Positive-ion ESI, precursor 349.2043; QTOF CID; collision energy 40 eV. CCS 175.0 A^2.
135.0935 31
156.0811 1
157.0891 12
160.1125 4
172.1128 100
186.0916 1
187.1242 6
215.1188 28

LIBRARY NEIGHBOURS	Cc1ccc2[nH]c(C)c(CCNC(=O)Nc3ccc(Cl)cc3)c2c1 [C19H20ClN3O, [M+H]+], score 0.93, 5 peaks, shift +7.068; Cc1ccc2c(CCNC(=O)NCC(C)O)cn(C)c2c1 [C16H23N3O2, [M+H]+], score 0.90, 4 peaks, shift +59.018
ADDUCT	[M+H]+
NEUTRAL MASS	348.1962
CANDIDATE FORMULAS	C18H25FN4O2 (+2.5 ppm), C15H29ClF4N2 (+4.3 ppm), C13H25F5N4O (+6.2 ppm), C17H33ClN2OS (-9.2 ppm), C20H28O5 (+9.6 ppm); 33 CHNOPSFCl formulas within 10 ppm
FORMULA	C18H25FN4O2
FRAGMENTS	160.1125 C11H14N+, 135.0935 C5H12FN2O+
SMILES	Cc1ccc2c(CCNC(=O)NC(C)C(=O)NCCF)cn(C)c2c1
NAME	2-({[2-(1,6-dimethyl-1H-indol-3-yl)ethyl]carbamoyl}amino)-N-(2-fluoroethyl)propanamide
